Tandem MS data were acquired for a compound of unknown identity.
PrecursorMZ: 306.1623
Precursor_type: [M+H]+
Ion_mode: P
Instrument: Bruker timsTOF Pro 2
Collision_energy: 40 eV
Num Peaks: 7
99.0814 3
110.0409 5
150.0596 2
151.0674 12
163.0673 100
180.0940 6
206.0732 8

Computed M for [M+H]+: 306.1623 - 1.0073 = 305.1550
Formula: C16H20FN3O2, +3.5 ppm, RDBE 8 (one of 24 candidates at 10 ppm).
Annotated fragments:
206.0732 C10H9FN3O+, loss of C6H12O
180.0940 C9H11FN3+, loss of C7H10O2
163.0673 C9H8FN2+, loss of C7H13NO2
151.0674 C8H8FN2+, loss of C8H13NO2
99.0814 C6H11O+, loss of C10H10FN3O
The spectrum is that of N-[2-(5-fluoro-1H-1,3-benzodiazol-2-yl)ethyl]-2-methyloxane-3-carboxamide, C16H20FN3O2, SMILES CC1OCCCC1C(=O)NCCc1nc2cc(F)ccc2[nH]1.
